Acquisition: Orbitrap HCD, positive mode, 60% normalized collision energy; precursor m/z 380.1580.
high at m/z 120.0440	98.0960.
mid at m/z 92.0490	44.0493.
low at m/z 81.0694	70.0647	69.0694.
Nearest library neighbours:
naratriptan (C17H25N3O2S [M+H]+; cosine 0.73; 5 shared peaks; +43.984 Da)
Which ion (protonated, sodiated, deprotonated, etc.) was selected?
[M+H]+
Monoisotopic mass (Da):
379.1508
Anyone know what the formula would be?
C19H20F3N3O2
For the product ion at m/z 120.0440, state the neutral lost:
C12H15F3N2O
Canonical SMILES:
O=C(Cc1cccnc1)N1CCCC(COc2ncccc2C(F)(F)F)C1
